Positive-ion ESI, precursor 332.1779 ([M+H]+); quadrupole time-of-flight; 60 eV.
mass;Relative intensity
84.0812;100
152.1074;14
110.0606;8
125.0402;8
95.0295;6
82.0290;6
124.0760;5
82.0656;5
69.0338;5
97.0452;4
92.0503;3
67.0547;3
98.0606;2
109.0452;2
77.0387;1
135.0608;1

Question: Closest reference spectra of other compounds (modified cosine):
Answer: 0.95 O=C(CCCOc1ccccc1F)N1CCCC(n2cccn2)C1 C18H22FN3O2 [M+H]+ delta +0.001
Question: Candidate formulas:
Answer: C8H23F2N9OS (-2.4 ppm), C18H22FN3O2 (+3.1 ppm), C12H24F3N3O4 (-3.8 ppm), C14H28ClF2NO3 (-5.9 ppm), C12H27ClFN3O4 (+9.7 ppm); 36 CHNOPSFCl formulas within 10 ppm
Question: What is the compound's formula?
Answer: C18H22FN3O2
Question: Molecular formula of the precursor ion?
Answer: C18H23FN3O2+
Question: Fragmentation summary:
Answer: 152.1074 C9H14NO+, 125.0402 C7H6FO+, 124.0760 C7H10NO+, 110.0606 C6H8NO+, 95.0295 C6H4F+, 84.0812 C5H10N+, 82.0656 C5H8N+, 82.0290 C4H4NO+
Question: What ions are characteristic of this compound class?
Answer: 84.0812 = tetrahydropyridinium (piperidine type)
Question: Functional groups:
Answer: amide, benzene ring, piperidine, pyrazole, aryl fluoride
Question: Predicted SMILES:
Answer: O=C(CCCOc1ccc(F)cc1)N1CCCC(n2cccn2)C1
